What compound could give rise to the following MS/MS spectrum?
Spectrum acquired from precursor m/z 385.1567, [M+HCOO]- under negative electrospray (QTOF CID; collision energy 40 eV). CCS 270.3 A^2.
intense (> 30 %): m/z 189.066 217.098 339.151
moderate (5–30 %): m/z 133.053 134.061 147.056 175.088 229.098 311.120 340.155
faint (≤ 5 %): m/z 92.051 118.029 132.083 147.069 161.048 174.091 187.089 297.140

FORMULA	C20H21FN2O2
SMILES	c1cc(C(=O)N(CCc2cccc(F)c2)C2CC2)ccc1NC(C)=O
